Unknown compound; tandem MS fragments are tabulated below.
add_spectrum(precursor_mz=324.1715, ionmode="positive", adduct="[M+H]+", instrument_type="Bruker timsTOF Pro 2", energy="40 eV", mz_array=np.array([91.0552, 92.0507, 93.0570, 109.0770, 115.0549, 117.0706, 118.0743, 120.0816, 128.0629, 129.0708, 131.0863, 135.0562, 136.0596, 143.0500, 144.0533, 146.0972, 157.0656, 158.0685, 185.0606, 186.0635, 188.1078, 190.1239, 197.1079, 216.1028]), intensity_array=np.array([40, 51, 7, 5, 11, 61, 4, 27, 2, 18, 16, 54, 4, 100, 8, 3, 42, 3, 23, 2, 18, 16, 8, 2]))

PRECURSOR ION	C19H22N3O2+
DIAGNOSTIC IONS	91.0552 = benzyl/tropylium
FORMULA	C19H21N3O2
SMILES	c1ccccc1C1C(C(=O)NCc2cccnc2)CCC(=O)N1C
